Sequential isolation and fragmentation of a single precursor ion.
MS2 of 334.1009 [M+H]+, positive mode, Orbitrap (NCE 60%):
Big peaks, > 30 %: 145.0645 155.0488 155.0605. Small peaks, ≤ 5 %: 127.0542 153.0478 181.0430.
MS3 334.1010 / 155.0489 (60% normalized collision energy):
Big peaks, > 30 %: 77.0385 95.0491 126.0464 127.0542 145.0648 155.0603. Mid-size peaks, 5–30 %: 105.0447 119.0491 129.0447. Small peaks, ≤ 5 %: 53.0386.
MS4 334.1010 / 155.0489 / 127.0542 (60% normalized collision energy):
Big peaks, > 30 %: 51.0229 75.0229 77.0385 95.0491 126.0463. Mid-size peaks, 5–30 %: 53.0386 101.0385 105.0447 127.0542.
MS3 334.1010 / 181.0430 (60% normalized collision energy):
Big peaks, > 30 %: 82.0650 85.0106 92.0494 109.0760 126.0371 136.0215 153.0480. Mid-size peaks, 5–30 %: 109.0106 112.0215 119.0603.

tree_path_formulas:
C19H16N3OS+, minus C8H9N3S gives C11H7O+, minus CO gives C10H7+
Deduce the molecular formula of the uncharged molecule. C19H15N3OS. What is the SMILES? Cc1cc(C)c2sc(NC(=O)c3ccc4ccccc4c3)nc2n1.
